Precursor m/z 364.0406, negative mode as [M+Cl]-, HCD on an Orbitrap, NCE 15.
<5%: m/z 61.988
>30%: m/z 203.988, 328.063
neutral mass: 329.0713
formula: C12H16ClN5O2S
fragments: 328.063 C12H15ClN5O2S-
neutral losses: ClH (hydrogen chloride) to 328.063
smiles: N(Cc1nc(N(C)C)n[nH]1)S(=O)(=O)c1ccc(Cl)c(C)c1
